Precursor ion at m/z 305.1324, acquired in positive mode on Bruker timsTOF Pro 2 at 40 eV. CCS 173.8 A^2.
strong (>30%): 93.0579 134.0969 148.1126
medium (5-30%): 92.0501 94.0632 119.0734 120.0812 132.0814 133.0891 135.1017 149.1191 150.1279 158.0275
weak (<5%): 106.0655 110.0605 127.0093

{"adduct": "[M+H]+", "neutral_mass": "304.1245", "precursor_ion": "C16H21N2O2S+", "fragments": "148.1126 C10H14N+, 134.0969 C9H12N+, 93.0579 C6H7N+", "formula": "C16H20N2O2S", "rdbe": "8", "groups": "aniline nitrogen, sulfonamide, benzene ring, pyridine", "smiles": "Cc1ccncc1S(=O)(=O)N(C)c1ccc(C(C)C)cc1"}
